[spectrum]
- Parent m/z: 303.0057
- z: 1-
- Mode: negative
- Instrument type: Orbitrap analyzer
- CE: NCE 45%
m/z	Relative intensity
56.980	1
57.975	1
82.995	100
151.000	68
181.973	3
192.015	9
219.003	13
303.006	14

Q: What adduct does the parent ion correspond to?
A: [M-H]-
Q: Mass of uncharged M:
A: 304.0140
Q: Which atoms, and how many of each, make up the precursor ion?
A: C14H8FN2OS2-
Q: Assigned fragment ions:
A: 192.015 C9H5FN2S-, 82.995 C4H3S-
Q: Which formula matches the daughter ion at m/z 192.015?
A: C9H5FN2S-
Q: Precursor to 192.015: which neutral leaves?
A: C5H3OS
Q: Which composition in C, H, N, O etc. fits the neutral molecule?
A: C14H9FN2OS2
Q: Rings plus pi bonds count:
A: 11
Q: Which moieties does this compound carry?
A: amide; benzene ring; thiophene; thiazole; aryl fluoride
Q: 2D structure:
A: O=C(Nc1nc(-c2ccc(F)cc2)cs1)c1cccs1
